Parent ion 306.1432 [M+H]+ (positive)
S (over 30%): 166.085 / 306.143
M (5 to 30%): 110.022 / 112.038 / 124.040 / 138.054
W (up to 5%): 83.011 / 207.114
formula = C13H18F3N3O2
rdbe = 5
name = 2,5-dimethyl-N-[1-(2,2,2-trifluoroethyl)piperidin-3-yl]-1,3-oxazole-4-carboxamide
smiles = Cc1nc(C(=O)NC2CCCN(CC(F)(F)F)C2)c(C)o1
instrument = Bruker timsTOF Pro 2
collision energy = 20/40/60 eV combined
ccs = 164.5
